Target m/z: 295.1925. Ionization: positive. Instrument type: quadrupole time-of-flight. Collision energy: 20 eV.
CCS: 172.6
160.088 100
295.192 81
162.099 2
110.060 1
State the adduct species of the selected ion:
[M+H]+
Elemental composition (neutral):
C18H22N4
What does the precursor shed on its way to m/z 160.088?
C9H13N
SMILES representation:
CCc1cccc(C)c1NCc1cn2c(C)cc(C)nc2n1
